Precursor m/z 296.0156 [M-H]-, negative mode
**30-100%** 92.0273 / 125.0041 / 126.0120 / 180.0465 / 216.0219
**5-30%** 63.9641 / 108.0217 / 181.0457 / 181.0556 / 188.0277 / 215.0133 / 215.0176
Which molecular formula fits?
C13H12ClNO3S
State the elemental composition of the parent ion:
C13H11ClNO3S-
Translate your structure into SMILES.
COc1cccc(S(=O)(=O)Nc2cccc(Cl)c2)c1
Which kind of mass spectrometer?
Bruker timsTOF Pro 2
CE:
60 eV
CCS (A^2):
163.4
